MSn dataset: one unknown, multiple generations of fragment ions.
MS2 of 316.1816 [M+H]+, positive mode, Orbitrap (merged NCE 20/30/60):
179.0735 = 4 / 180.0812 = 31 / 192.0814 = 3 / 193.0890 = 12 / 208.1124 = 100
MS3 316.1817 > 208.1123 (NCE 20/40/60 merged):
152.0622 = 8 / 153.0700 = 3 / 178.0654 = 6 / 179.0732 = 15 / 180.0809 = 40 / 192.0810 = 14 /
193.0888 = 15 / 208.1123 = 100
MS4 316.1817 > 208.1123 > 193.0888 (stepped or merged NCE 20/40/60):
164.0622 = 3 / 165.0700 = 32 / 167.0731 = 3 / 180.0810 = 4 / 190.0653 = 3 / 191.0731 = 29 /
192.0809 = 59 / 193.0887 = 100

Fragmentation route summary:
C21H22N3+ -(C6H8N2)-> C15H14N+ -(CH3)-> C14H11N+
formula	C21H21N3
class	Indoles and derivatives / Carbazoles
smiles	CCn1c2ccccc2c2cc(CNCc3ccccn3)ccc21
name	cmp-5
